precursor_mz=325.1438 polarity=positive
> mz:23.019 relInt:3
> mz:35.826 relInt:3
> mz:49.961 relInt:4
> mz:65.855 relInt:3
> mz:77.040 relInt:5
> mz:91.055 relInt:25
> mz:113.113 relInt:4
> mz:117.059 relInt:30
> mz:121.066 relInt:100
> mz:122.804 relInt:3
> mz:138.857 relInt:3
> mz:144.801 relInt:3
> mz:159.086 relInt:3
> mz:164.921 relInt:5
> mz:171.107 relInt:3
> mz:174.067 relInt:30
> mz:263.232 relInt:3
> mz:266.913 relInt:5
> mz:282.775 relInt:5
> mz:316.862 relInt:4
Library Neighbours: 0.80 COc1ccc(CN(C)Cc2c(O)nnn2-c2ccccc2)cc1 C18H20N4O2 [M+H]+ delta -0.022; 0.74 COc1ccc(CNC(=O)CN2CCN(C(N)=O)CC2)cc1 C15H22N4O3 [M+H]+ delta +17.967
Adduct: [M+Na]+
Neutral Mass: 302.1543
Candidate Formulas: C16H19FN4O (+1.0 ppm), C16H27FS2 (+2.5 ppm), C19H18N4 (+4.7 ppm), C12H25ClF2N2O2 (-8.9 ppm); 25 CHNOPSFCl formulas within 10 ppm
Formula: C16H19FN4O
Fragments: 174.067 C9H8N3O+, 121.066 C8H9O+
Smiles: Cn1c(CNC(=O)Cc2cccc(F)c2)nnc1C1CCC1
Name: N-[(5-cyclobutyl-4-methyl-4H-1,2,4-triazol-3-yl)methyl]-2-(3-fluorophenyl)acetamide
Instrument: Bruker timsTOF Pro 2
Collision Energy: 40 eV
Ccs: 181.7
